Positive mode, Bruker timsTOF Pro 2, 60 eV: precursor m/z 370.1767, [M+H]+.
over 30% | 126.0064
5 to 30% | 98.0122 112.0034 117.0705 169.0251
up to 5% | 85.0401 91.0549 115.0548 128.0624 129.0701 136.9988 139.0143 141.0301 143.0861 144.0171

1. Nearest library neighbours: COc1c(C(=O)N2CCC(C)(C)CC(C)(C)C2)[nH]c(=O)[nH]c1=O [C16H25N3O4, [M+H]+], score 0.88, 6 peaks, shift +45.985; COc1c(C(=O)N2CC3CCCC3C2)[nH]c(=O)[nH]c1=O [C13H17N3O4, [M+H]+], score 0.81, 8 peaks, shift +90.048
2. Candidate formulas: C13H23N9O2S (-0.3 ppm), C20H23N3O4 (+1.5 ppm), C17H27ClF3NO2 (+3.2 ppm), C20H26ClF2NO (+6.3 ppm), C17H24F5NO2 (-8.9 ppm); 67 CHNOPSFCl formulas within 10 ppm
3. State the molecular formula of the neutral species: C20H23N3O4
4. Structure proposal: COc1c(C(=O)N2CC3(CCCCC3)C2c2ccccc2)[nH]c(=O)[nH]c1=O
